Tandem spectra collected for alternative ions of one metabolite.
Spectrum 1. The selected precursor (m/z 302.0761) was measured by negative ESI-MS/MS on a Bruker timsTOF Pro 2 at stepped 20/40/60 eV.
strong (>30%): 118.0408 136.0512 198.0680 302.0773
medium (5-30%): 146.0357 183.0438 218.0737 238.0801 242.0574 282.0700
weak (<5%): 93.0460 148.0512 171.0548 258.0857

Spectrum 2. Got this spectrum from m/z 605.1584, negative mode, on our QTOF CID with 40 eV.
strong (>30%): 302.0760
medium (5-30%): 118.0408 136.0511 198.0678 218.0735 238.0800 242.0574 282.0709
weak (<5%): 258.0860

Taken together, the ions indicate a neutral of 303.0834 from 302.0761 as [M-H]-, 303.0828 from 605.1584 as [2M-H]-.
{"formula": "C12H12F3N3O3", "fragments": "from the [M-H]- precursor, 238.0801 C11H10F2N3O-; 218.0737 C11H9FN3O-; 146.0357 C7H4N3O-; 136.0512 C6H6N3O-; 118.0408 C6H4N3-", "name": "(3S,4S)-1-(4-aminopyridine-3-carbonyl)-4-(trifluoromethyl)pyrrolidine-3-carboxylic acid", "smiles": "Nc1ccncc1C(=O)N1CC(C(=O)O)C(C(F)(F)F)C1"}
